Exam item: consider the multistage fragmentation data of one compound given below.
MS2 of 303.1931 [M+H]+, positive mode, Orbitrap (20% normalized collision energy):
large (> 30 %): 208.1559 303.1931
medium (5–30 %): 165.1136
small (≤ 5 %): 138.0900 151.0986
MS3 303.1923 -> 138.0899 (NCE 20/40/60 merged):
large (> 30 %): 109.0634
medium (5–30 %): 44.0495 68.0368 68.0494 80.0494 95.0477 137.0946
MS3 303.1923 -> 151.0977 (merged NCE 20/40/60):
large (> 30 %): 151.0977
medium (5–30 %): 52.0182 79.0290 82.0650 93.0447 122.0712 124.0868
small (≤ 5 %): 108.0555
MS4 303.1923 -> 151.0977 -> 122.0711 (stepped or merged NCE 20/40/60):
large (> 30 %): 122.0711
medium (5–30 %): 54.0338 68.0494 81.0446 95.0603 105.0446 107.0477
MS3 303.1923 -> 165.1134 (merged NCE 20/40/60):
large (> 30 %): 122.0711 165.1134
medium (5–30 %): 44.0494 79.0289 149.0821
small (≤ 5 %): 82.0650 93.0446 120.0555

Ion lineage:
C15H23N6O+ -(C9H13N2O)-> C6H10N4+
C15H23N6O+ -(C8H12N2O)-> C7H11N4+ -(CH3N)-> C6H8N3+
C15H23N6O+ -(C7H10N2O)-> C8H13N4+
Elemental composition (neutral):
C15H22N6O
Canonical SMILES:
n1nc(N2CCN(Cc3cnoc3C)CC2)ccc1N(C)C
What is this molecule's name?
N,N-dimethyl-6-{4-[(5-methyl-1,2-oxazol-4-yl)methyl]piperazin-1-yl}pyridazin-3-amine
